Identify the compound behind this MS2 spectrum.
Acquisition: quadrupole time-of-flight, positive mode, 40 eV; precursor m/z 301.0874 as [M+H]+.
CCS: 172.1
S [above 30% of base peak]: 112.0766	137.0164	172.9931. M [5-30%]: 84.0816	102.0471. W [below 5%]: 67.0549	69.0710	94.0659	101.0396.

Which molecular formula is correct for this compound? C14H18Cl2N2O
Structure, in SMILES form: N(C(=O)C1CCC(N)C1)C(C)c1cccc(Cl)c1Cl
